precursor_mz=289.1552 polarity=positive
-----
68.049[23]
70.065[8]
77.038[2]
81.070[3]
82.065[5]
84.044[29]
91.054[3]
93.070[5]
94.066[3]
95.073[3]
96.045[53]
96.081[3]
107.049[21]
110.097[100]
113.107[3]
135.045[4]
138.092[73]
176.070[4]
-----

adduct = [M+H]+
neutral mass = 288.1474
formula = C16H20N2O3
fragments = 138.092 C8H12NO+, 110.097 C7H12N+, 107.049 C7H7O+, 96.045 C5H6NO+, 84.044 C4H6NO+, 82.065 C5H8N+, 70.065 C4H8N+, 68.049 C4H6N+
smiles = CC1CC1N1CC(NC(=O)Cc2ccccc2O)CC1=O
instrument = Bruker timsTOF Pro 2
collision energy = 40 eV
ccs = 167.9
